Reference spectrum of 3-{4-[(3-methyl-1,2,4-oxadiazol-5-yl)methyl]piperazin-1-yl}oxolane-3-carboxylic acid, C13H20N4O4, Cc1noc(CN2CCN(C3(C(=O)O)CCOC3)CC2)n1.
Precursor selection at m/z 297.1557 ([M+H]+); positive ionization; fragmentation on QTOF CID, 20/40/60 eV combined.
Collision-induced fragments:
(83.0610 9) = C4H7N2+|(97.0765 8) = C5H9N2+|(98.0846 78) = C5H10N2+|(213.1241 100) = C10H17N2O3+|(297.1560 9) = C13H21N4O4+
CCS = 166.6
